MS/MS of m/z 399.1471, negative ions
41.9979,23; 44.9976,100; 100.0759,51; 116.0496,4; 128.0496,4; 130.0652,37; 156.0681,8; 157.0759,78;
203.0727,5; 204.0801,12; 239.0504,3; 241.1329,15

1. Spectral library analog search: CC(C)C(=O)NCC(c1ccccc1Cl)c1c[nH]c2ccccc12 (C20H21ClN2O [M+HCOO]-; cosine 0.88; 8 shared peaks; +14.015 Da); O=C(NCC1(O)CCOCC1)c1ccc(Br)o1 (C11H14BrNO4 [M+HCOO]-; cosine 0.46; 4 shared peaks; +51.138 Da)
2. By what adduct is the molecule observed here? [M+HCOO]-
3. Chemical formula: C21H23ClN2O
4. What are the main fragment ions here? 157.0759 C10H9N2-; 130.0652 C9H8N-; 128.0496 C9H6N-; 116.0496 C8H6N-; 100.0759 C5H10NO-; 41.9979 CNO-
5. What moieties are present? amide; benzene ring; indole; aryl chloride
6. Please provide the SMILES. CC(C)CC(=O)NCC(c1ccccc1Cl)c1c[nH]c2ccccc12
7. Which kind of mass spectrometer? Orbitrap ID-X
8. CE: NCE 60%
